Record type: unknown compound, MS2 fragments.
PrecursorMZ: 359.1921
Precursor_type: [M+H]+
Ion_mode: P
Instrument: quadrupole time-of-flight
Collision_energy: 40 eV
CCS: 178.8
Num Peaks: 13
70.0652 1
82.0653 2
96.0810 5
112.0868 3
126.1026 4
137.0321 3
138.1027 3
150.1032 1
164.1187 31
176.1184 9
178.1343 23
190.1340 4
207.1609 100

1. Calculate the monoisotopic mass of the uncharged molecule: 358.1841
2. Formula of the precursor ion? C14H22F3N8+
3. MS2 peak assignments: 207.1609 C11H19N4+; 178.1343 C10H16N3+; 176.1184 C10H14N3+; 164.1187 C9H14N3+; 96.0810 C6H10N+
4. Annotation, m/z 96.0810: C6H10N+
5. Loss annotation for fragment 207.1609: C3H3F3N4
6. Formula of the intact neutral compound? C14H21F3N8
7. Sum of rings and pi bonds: 7
8. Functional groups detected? tertiary amine, piperidine, trifluoromethyl
9. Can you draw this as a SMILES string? CC(C)c1nc(C2CCCCN2Cc2nnnn2CC(F)(F)F)n[nH]1
